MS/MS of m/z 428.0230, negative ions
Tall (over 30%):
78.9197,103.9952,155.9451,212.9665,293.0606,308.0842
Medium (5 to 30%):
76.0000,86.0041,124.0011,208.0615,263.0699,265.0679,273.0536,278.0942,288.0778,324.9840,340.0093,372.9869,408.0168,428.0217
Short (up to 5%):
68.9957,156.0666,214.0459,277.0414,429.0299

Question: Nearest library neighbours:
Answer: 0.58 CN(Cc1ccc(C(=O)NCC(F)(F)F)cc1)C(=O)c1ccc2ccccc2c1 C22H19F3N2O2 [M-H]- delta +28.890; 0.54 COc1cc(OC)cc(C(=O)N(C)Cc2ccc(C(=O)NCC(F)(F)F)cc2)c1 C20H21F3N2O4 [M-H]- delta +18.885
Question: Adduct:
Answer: [M-H]-
Question: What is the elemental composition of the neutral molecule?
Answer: C17H15BrF3N3O2
Question: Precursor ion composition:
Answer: C17H14BrF3N3O2-
Question: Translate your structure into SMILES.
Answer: CN(Cc1ccc(C(=O)NCC(F)(F)F)cc1)C(=O)c1cncc(Br)c1
Question: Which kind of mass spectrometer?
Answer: Bruker timsTOF Pro 2
Question: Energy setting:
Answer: 40 eV
Question: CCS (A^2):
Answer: 197.3
